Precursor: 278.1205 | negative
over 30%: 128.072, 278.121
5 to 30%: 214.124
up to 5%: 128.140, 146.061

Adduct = [M-H]-
Neutral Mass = 279.1271
Formula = C15H18FNO3
Fragments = 128.072 C6H10NO2-
Rdbe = 7
Smiles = O=C(CCc1ccccc1F)NC1(C(=O)O)CCCC1
Instrument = Bruker timsTOF Pro 2
Collision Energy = 20 eV
Ccs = 169.6
